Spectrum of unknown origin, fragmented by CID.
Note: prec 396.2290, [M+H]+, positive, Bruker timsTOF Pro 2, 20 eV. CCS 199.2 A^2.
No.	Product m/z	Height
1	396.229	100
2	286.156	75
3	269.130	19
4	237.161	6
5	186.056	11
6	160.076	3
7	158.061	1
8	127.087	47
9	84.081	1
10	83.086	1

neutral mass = 395.2209
fragments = 286.156 C16H20N3O2+; 269.130 C16H17N2O2+; 127.087 C6H11N2O+
formula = C23H29N3O3
smiles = c1(C)nc(-c2ccccc2)oc1C(=O)N1CCC(NC(=O)CC2CCCC2)CC1
